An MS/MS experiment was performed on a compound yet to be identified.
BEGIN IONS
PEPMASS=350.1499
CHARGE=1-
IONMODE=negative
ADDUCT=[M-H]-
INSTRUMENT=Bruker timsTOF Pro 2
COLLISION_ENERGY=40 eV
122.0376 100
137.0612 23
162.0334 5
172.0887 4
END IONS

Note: [M-H]- assumed; M = 350.1499 + 1.0073 = 351.1572 Da.
10 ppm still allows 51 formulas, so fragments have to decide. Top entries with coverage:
C10H19F2N9O3 -2.0 ppm, 100%
C20H21N3O3 -3.2 ppm, 100%
C16H17N9O +4.5 ppm, 100%
C12H22FN5O6 +5.0 ppm, 100%
C17H22FN3O4 -6.4 ppm, 100%
The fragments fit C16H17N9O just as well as C20H21N3O3, but the true formula is C20H21N3O3 (-3.2 ppm, RDBE 12).
Fragment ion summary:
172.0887 C10H10N3-, loss of C10H10O3
137.0612 C8H9O2-, loss of C12H11N3O
122.0376 C5H4N3O-, loss of C15H16O2
Final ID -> COc1cc(C)ccc1OCC(=O)Nc1c(C)cnn1-c1ccccc1 | C20H21N3O3
